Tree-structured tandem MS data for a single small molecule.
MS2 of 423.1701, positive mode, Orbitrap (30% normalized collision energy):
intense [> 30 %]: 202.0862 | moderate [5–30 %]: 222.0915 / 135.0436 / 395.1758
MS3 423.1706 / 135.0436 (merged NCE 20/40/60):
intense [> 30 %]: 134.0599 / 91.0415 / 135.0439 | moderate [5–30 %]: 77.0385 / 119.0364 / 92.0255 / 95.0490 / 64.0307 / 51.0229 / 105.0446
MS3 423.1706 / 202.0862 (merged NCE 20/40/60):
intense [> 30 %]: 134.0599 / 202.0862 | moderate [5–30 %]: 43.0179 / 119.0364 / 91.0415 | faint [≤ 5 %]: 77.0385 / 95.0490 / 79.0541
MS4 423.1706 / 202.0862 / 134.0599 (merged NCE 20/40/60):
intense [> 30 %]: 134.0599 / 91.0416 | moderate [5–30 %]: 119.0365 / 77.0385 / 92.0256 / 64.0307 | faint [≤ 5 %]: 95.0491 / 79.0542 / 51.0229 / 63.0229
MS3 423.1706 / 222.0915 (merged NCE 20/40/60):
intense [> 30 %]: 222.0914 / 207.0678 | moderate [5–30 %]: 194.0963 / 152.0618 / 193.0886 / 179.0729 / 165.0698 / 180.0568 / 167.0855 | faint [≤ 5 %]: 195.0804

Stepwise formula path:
C27H23N2O3+, minus C19H16N2O gives C8H7O2+
C27H23N2O3+, minus C15H11NO gives C12H12NO2+, minus C4H4O gives C8H8NO+
C27H23N2O3+, minus C12H11NO2 gives C15H12NO+
What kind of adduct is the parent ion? [M+H-H2O]+. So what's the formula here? C27H24N2O4. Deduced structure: c1cc(C2(O)C(=O)N(Cc3nc(-c4ccc(OC)cc4)oc3C)c3ccccc32)ccc1C.
